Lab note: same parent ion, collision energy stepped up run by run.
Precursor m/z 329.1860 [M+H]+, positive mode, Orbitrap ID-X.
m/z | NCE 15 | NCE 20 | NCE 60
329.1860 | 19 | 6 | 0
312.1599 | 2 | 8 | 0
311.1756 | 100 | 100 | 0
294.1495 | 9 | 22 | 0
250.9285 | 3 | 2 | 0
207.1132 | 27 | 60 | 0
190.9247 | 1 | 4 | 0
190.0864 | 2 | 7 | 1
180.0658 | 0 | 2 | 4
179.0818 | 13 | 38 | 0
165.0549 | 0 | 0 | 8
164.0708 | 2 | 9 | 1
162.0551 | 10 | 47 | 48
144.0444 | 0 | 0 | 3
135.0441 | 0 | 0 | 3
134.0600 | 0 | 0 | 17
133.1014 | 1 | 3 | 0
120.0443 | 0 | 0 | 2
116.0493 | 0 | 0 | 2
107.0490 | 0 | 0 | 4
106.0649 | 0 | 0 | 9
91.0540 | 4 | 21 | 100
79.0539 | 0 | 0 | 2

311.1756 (C19H23N2O2+) dominates at low energy and 91.0540 (C7H7+) at high energy.
Major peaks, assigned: 311.1756 C19H23N2O2+; 294.1495 C19H20NO2+; 207.1132 C11H15N2O2+; 179.0818 C9H11N2O2+; 162.0551 C9H8NO2+; 134.0600 C8H8NO+; 91.0540 C7H7+. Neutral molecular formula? C19H24N2O3. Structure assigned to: labetalol. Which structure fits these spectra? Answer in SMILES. CC(CCc1ccccc1)NCC(O)c1ccc(O)c(C(N)=O)c1.
